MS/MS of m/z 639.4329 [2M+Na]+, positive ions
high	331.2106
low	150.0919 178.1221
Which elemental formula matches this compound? C16H28N4O2. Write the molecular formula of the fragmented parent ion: C32H56N8NaO4+. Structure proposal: CC1CCC(O)(CN2CCCC(O)(Cn3ccnn3)C2)CC1. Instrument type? Bruker timsTOF Pro 2. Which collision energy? 60 eV. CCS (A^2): 240.9.
